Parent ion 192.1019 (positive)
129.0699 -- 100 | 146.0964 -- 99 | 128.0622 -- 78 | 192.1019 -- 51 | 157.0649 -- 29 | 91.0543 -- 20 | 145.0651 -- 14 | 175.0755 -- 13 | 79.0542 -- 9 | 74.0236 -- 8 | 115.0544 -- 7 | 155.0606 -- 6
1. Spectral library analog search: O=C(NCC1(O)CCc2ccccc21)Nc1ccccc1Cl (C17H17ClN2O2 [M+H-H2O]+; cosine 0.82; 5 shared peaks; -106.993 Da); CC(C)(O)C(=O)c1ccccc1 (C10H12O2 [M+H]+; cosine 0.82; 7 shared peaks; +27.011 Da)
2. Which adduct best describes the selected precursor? [M+H]+
3. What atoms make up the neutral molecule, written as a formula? C11H13NO2
4. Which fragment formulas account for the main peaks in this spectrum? 146.0964 C10H12N+, 129.0699 C10H9+, 128.0622 C10H8+
5. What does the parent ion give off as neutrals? CH2O2 (formic acid (or H2O + CO)) to 146.0964
6. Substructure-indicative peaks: 91.0543 = benzyl/tropylium
7. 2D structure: O=C(O)C1CCC(c2ccccc2)N1
8. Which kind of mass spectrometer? Orbitrap ID-X
9. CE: stepped or merged NCE 20/30/60
